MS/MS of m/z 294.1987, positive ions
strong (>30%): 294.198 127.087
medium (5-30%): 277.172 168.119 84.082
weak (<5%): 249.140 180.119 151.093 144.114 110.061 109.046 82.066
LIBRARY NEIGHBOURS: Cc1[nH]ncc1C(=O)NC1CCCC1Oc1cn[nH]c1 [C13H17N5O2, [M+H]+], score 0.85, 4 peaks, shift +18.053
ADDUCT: [M+H]+
CANDIDATE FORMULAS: C18H28ClN (+1.4 ppm), C15H29ClFNO (-2.5 ppm), C16H24FN3O (+3.7 ppm), C11H27N5O2S (+9.8 ppm); 10 CHNOPSFCl formulas within 10 ppm
FORMULA: C16H24FN3O
FRAGMENTS: 277.172 C16H22FN2O+; 168.119 C10H15FN+; 127.087 C6H11N2O+; 109.046 C7H6F+; 84.082 C5H10N+
DIAGNOSTIC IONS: 109.046 = fluorobenzyl, 84.082 = tetrahydropyridinium (piperidine type)
RDBE: 6
GROUPS: secondary amine; urea; benzene ring; piperidine; aryl fluoride
SMILES: CC(CCc1ccccc1F)NC1CCN(C(N)=O)CC1
INSTRUMENT: Bruker timsTOF Pro 2
COLLISION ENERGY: 20 eV
CCS: 163.8
